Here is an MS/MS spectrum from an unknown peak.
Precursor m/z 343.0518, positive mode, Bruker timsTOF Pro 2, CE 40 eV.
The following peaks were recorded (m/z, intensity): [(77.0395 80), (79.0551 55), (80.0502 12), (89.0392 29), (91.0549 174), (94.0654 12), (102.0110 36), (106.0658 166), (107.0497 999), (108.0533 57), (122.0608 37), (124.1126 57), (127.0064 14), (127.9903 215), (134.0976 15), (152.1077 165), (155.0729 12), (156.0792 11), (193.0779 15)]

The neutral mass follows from [M+H]+ as 343.0518 - 1.0073 = 342.0445 Da.
Accurate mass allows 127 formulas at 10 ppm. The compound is C14H15ClN2O4S (+1.2 ppm, 8 rings plus double bonds).
Fragment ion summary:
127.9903 C5H3ClNO+, loss of C9H13NO3S
106.0658 C7H8N+, loss of C7H8ClNO4S
91.0549 C7H7+, loss of C7H9ClN2O4S; benzyl/tropylium
79.0551 C6H7+, loss of C8H9ClN2O4S
77.0395 C6H5+, loss of C8H11ClN2O4S; phenyl
Annotation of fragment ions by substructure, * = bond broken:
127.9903 *C(=O)c1cc(Cl)c[nH]1
106.0658 *NCc1ccc(*)cc1
91.0549 *Cc1ccc(*)cc1
79.0551 *c1ccc(*)cc1
In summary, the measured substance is Clc1c[nH]c(C(=O)NCc2ccc(S(=O)(=O)CCO)cc2)c1, of composition C14H15ClN2O4S.
